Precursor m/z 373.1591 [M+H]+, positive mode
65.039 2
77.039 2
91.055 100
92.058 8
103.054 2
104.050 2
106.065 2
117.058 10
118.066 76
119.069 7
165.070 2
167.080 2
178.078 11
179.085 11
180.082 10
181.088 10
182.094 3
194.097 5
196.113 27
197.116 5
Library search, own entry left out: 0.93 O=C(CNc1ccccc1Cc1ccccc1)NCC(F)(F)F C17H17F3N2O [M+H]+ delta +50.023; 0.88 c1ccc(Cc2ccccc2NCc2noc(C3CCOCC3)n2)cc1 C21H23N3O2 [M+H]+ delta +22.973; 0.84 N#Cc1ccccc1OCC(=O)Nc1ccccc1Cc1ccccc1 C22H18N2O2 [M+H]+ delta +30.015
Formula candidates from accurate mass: C10H25N6O7P (-1.1 ppm), C17H22F6O2 (-1.5 ppm), C20H24N2O3S (+2.8 ppm), C10H22F6N6S (-3.4 ppm), C12H20F4N6O3 (-4.0 ppm); 93 CHNOPSFCl formulas within 10 ppm
Molecular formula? C20H24N2O3S
Formula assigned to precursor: C20H25N2O3S+
Any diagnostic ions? 91.055 = benzyl/tropylium; 77.039 = phenyl
What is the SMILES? CN(C(=O)CNc1ccccc1Cc1ccccc1)C1CCS(=O)(=O)C1
Instrument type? Bruker timsTOF Pro 2
Energy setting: 60 eV
CCS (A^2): 188.4
